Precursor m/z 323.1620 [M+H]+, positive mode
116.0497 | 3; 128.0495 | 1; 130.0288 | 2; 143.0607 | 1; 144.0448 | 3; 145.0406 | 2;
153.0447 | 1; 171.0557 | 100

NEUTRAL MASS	322.1542
FORMULA	C17H18N6O
PRECURSOR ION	C17H19N6O+
SMILES	c1ccc(C(=O)N2CCn3c(CC)nnc3C2)c(-n2cccn2)c1
INSTRUMENT	Bruker timsTOF Pro 2
COLLISION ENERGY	40 eV
CCS	170.1
